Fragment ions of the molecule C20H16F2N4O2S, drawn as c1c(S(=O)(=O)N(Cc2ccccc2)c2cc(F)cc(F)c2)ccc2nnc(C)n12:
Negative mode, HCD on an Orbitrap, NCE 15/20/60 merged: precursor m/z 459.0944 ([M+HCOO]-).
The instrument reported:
{"mass": [44.9978,64.9699,132.0563,196.0181,349.1268,415.1023], "rel_int": [999,65,174,237,83,56], "ann": ["","HO2S-","C7H6N3-","","",""]}
